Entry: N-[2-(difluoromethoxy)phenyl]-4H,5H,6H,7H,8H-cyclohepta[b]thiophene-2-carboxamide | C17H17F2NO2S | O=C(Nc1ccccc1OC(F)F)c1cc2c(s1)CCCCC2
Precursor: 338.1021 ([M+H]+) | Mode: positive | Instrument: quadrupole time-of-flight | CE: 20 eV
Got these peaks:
(338.103 22) <C17H18F2NO2S+>; (318.096 13) <C17H17FNO2S+>; (181.050 6); (179.053 100); (120.045 20) <C7H6NO+>
CCS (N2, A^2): 176.1
